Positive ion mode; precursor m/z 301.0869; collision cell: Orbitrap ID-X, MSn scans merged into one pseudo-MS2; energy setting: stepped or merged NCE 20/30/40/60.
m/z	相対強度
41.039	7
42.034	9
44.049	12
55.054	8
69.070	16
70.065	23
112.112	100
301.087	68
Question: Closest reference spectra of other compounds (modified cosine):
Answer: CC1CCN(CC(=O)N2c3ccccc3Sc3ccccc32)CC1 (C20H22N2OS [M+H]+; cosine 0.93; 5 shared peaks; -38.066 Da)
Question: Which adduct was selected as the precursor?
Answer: [M+H]+
Question: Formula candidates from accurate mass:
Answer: C14H18Cl2N2O (0.0 ppm), C10H13FN6O2S (-2.8 ppm), C8H7F3N10 (-3.7 ppm); 28 CHNOPSFCl formulas within 5 ppm
Question: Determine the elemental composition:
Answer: C14H18Cl2N2O
Question: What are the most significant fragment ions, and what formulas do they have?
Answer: 112.112 C7H14N+; 70.065 C4H8N+; 69.070 C5H9+
Question: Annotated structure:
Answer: CC1CCN(CC(=O)Nc2cc(Cl)cc(Cl)c2)CC1
Question: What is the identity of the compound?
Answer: N-(3,5-dichlorophenyl)-2-(4-methylpiperidin-1-yl)acetamide
